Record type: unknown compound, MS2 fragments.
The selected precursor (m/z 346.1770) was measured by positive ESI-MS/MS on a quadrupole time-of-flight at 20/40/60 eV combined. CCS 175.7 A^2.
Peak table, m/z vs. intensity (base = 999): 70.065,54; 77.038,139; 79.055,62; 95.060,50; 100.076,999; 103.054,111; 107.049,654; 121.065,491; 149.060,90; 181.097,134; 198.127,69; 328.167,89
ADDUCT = [M+H]+
FORMULA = C18H23N3O4
SMILES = CCc1noc(C2(NC(=O)CCc3ccccc3O)CCOCC2)n1
NAME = N-[4-(3-ethyl-1,2,4-oxadiazol-5-yl)oxan-4-yl]-3-(2-hydroxyphenyl)propanamide
